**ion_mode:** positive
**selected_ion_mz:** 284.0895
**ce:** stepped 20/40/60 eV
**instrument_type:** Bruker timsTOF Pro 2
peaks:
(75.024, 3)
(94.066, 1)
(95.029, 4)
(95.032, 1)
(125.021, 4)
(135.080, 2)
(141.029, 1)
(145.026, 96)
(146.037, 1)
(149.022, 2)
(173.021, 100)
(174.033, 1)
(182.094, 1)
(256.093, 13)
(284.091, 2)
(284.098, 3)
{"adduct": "[M+H-H2O]+", "formula": "C14H14F3NO3", "name": "1-[4-(trifluoromethyl)benzoyl]piperidine-3-carboxylic acid", "smiles": "O=C(O)C1CCCN(C(=O)c2ccc(C(F)(F)F)cc2)C1"}
